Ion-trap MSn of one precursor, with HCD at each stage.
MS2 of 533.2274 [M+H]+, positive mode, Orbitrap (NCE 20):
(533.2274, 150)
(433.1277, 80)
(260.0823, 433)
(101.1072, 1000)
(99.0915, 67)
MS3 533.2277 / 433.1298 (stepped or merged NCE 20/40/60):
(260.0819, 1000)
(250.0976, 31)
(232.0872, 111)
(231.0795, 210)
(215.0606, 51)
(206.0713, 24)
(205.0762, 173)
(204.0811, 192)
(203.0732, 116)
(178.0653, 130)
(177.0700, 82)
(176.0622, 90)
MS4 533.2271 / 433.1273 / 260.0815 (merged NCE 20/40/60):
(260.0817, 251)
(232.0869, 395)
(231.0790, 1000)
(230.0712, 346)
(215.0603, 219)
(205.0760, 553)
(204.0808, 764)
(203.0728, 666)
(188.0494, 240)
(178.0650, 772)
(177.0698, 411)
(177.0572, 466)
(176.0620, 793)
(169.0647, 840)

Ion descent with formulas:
C29H28F3N6O+, minus C5H12N2 gives C24H16F3N4O+, minus C8H6F3N gives C16H10N3O+
Formula	C29H27F3N6O
Smiles	c1cc(C)c(C#Cc2cnc3[nH]ncc3c2)cc1C(=O)Nc1ccc(CN2CCN(C)CC2)c(C(F)(F)F)c1
